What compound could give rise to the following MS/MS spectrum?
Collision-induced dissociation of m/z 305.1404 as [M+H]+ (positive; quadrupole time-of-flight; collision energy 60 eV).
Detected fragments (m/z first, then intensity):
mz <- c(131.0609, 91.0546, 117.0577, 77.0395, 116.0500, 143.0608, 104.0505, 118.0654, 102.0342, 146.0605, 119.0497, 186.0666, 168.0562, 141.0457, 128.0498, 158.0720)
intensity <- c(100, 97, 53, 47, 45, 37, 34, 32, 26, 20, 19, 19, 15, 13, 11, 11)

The [M+H]+ assignment implies a neutral mass of 305.1404 - 1.0073 = 304.1331 Da.
Only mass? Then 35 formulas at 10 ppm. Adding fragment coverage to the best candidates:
C15H17FN4O2 -1.4 ppm, 100%
C18H16N4O +2.3 ppm, 100%
C8H14F2N10O +3.7 ppm, 100%
C11H13FN10 +7.4 ppm, 93%
C15H20N4OS -8.7 ppm, 100%
Tied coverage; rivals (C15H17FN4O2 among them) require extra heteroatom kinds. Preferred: C18H16N4O, +2.3 ppm, RDBE 13.
My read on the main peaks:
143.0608 C9H7N2+, loss of C9H10N2O
131.0609 C8H7N2+, loss of C10H10N2O
118.0654 C8H8N+, loss of C10H9N3O
117.0577 C8H7N+, loss of C10H10N3O
116.0500 C8H6N+, loss of C10H11N3O
104.0505 C7H6N+, loss of C11H11N3O
102.0342 C7H4N+, loss of C11H13N3O
91.0546 C7H7+, loss of C11H10N4O; benzyl/tropylium
77.0395 C6H5+, loss of C12H12N4O; phenyl
Which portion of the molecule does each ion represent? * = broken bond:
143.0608 *c1cnn(-c2ccccc2)c1
118.0654 *N1Cc2ccccc2C1
117.0577 *N1Cc2ccccc2C1
116.0500 *N1Cc2ccccc2C1
Compound: O=C(Nc1cnn(-c2ccccc2)c1)N1Cc2ccccc2C1; Formula: C18H16N4O
